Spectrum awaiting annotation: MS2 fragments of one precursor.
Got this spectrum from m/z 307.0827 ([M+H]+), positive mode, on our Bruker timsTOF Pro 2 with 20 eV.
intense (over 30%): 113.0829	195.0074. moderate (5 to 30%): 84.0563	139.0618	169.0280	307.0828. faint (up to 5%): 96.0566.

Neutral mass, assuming [M+H]+: 307.0827 - 1.0073 = 306.0754 Da.
67 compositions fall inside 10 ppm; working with C11H11ClN8O (+3.2 ppm; RDBE 10).
Fragment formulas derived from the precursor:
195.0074 C7H4ClN4O+, loss of C4H8N4
169.0280 C6H6ClN4+, loss of C5H6N4O
139.0618 C5H7N4O+, loss of C6H5ClN4
113.0829 C4H9N4+, loss of C7H3ClN4O
84.0563 C3H6N3+, loss of C8H6ClN5O
Suggested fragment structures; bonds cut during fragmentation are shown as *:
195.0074 *C(=O)Nc1nc2cc(Cl)ccn2n1
169.0280 *Nc1nc2cc(Cl)ccn2n1
139.0618 *C(=O)NCc1nncn1C
113.0829 *NCc1nncn1C
We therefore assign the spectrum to Cn1cnnc1CNC(=O)Nc1nc2cc(Cl)ccn2n1, a compound of formula C11H11ClN8O.
